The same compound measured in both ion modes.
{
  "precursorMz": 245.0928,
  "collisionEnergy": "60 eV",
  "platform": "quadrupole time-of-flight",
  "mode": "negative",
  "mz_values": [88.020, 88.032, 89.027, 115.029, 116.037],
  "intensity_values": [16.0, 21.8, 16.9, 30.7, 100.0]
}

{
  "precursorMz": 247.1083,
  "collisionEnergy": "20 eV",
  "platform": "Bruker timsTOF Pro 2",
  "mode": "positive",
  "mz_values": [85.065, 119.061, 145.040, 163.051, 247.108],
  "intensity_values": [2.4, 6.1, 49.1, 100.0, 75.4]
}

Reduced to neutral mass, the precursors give 246.1001 from 245.0928 as [M-H]-, 246.1010 from 247.1083 as [M+H]+.
1. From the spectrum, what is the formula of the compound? C13H14N2O3
2. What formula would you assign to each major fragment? from the [M-H]- precursor, 115.029 C7H3N2-
3. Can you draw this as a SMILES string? O=C(OCC1CCCO1)c1cccc2[nH]ncc12
